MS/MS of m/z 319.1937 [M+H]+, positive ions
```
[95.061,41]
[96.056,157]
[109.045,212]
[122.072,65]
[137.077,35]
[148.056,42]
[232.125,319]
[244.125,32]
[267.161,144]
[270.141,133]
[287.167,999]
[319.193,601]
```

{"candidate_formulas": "C15H28FN2O2P (-2.6 ppm), C17H23FN4O (+2.6 ppm), C17H31FS2 (+4.1 ppm); 17 CHNOPSFCl formulas within 10 ppm", "formula": "C17H23FN4O", "smiles": "COCc1nc2n(n1)CC(NCC(C)c1ccc(F)cc1)CC2", "name": "N-[2-(4-fluorophenyl)propyl]-2-(methoxymethyl)-5H,6H,7H,8H-[1,2,4]triazolo[1,5-a]pyridin-6-amine", "instrument": "Bruker timsTOF Pro 2", "collision_energy": "20/40/60 eV combined", "ccs": "168.2"}
